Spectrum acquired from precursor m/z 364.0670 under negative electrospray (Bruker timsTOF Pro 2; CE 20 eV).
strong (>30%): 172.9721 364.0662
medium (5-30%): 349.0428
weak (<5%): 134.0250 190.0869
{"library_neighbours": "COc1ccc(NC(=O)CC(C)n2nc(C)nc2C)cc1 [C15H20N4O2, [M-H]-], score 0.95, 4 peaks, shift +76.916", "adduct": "[M-H]-", "formula": "C16H20BrN3O2", "smiles": "CC(CC(=O)Nc1ccc(OC)cc1)n1nc(C)c(Br)c1C"}
